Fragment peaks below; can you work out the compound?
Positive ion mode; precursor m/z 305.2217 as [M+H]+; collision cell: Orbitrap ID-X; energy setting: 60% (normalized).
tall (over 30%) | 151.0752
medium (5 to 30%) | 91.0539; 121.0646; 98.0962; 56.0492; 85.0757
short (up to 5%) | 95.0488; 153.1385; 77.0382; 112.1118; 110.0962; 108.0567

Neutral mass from [M+H]+: 305.2217 - 1.0073 = 304.2144 Da.
At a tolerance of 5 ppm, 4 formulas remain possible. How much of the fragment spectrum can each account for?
C13H29ClN6 +0.7 ppm, 20%
C18H28N2O2 -2.2 ppm, 100%
C11H25FN8O +2.9 ppm, 24%
C11H28N8S -4.4 ppm, 20%
With C18H28N2O2, the peak at m/z 151.0752 becomes C9H11O2+; with C11H25FN8O it stays unassigned.
C18H28N2O2 accounts for the largest share of fragment intensity and is selected (-2.2 ppm, RDBE 6).
Going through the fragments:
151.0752 C9H11O2+, loss of C9H18N2
121.0646 C8H9O+, loss of C10H20N2O
98.0962 C6H12N+, loss of C12H17NO2
91.0539 C7H7+, loss of C11H22N2O2; benzyl/tropylium
56.0492 C3H6N+, loss of C15H23NO2
Matched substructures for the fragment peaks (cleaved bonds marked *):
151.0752 *Cc1cc(OC)cc(OC)c1
Best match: 1-cyclopentyl-4-[(3,5-dimethoxyphenyl)methyl]piperazine (C18H28N2O2), SMILES COc1cc(CN2CCN(C3CCCC3)CC2)cc(OC)c1
